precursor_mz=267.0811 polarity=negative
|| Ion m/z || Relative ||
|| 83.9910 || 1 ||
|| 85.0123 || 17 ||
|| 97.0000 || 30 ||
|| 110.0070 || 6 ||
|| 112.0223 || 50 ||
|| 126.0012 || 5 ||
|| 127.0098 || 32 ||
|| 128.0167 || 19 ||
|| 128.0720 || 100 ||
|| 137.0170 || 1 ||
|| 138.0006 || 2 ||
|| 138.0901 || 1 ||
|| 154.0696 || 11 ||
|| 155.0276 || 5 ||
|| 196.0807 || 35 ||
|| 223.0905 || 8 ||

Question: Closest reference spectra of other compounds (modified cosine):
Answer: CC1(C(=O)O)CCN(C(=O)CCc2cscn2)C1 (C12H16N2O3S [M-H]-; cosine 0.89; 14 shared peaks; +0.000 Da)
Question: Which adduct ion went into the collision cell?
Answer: [M-H]-
Question: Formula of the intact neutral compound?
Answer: C12H16N2O3S
Question: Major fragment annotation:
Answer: 223.0905 C11H15N2OS-, 196.0807 C10H14NOS-, 128.0720 C6H10NO2-, 112.0223 C5H6NS-, 97.0000 C4H3NS-
Question: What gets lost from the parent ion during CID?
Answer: CO2 (carbon dioxide) to 223.0905
Question: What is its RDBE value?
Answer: 6
Question: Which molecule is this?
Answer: 1-[3-(1,3-thiazol-4-yl)propanoyl]piperidine-3-carboxylic acid
Question: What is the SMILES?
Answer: O=C(O)C1CCCN(C(=O)CCc2cscn2)C1
Question: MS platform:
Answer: Bruker timsTOF Pro 2
Question: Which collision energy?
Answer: 40 eV
Question: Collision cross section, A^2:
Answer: 160.2
